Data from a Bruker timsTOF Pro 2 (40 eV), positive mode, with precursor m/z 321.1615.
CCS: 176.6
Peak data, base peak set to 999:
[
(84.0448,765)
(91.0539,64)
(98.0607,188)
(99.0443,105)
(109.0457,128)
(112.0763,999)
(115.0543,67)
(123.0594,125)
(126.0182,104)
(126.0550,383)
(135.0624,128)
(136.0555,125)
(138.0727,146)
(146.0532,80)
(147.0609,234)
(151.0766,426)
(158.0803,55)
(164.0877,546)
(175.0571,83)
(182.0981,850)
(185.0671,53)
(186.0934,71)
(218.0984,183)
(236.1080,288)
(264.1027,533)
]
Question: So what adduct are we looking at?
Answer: [M+H]+
Question: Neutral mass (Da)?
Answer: 320.1536
Question: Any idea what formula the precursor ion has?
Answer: C17H22FN2O3+
Question: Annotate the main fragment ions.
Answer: 264.1027 C14H15FNO3+; 182.0981 C10H13FNO+; 164.0877 C10H11FN+; 112.0763 C6H10NO+; 84.0448 C4H6NO+
Question: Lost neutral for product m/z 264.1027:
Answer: C3H7N
Question: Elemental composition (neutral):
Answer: C17H21FN2O3
Question: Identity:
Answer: 1-ethyl-4-[2-(3-fluorophenyl)morpholine-4-carbonyl]pyrrolidin-2-one
Question: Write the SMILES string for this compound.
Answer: CCN1CC(C(=O)N2CCOC(c3cccc(F)c3)C2)CC1=O
